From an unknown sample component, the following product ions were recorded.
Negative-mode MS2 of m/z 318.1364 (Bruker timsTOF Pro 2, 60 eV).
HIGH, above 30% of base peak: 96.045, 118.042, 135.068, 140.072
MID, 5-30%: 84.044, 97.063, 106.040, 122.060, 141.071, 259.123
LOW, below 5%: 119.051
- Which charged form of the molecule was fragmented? [M-H]-
- Best-fit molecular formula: C17H21NO5
- Resolved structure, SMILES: COc1cc(C(=O)O)ccc1CCNC(=O)C1CC2CCC1O2
